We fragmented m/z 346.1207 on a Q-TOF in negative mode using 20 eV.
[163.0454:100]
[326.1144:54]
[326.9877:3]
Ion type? [M-H]-. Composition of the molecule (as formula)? C17H18FN3O4. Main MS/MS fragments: 326.1144 C17H16N3O4-; 163.0454 C9H6FNO-. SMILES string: C(Oc1ccc2[nH]c(C)cc2c1F)c1nnc(C2(OC)CCOC2)o1. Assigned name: 4-fluoro-5-{[5-(3-methoxyoxolan-3-yl)-1,3,4-oxadiazol-2-yl]methoxy}-2-methyl-1H-indole.
